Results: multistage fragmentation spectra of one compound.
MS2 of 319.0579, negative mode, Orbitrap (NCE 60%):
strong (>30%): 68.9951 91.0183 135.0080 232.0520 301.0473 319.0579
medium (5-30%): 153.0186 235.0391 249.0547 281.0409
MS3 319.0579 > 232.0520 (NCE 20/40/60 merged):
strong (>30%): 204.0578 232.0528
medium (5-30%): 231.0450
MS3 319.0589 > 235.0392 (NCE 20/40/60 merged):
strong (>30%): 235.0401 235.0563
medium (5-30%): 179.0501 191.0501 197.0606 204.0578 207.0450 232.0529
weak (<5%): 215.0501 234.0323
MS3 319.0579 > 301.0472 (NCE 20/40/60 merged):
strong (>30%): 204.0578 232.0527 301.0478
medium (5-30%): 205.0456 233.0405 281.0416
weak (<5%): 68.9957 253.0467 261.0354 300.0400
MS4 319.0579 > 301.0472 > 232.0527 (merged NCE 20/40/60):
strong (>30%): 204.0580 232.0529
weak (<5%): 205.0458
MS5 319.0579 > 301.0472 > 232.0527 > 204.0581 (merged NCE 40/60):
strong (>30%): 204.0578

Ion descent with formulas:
C17H10F3O3- -(CH2F3O)-> C16H8O2-
C17H10F3O3- -(C2H3F3)-> C15H7O3-
C17H10F3O3- -(H2O)-> C17H8F3O2- -(CF3)-> C16H8O2- -(CO)-> C15H8O-
How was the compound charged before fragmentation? [M-H]-
What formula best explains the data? C17H11F3O3
Annotated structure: Cc1ccccc1-c1c(C(F)(F)F)oc2cc(O)ccc2c1=O
